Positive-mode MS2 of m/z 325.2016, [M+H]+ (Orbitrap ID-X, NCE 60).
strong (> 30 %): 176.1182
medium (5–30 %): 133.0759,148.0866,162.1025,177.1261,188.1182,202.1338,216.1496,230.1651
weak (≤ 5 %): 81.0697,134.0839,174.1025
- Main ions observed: 230.1651 C14H20N3+; 216.1496 C13H18N3+; 176.1182 C10H14N3+
- Formula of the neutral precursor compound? C19H24N4O
- Please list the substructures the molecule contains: aniline nitrogen; pyridine; piperidine; pyrimidine
- Give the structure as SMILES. n1c(C)nc(N2CCCC(COc3ccncc3)C2)c2c1CCC2
